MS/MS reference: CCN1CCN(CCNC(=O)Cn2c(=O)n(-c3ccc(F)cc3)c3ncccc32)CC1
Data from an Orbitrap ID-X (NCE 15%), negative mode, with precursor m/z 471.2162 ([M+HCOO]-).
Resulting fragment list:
> 30 %: 44.9977 425.2102 [C22H26FN6O2-]
5–30 %: 242.0725
